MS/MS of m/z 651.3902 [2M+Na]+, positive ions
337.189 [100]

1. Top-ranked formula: C19H26N2O2
2. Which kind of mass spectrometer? Bruker timsTOF Pro 2
3. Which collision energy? 20 eV
4. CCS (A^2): 272.5
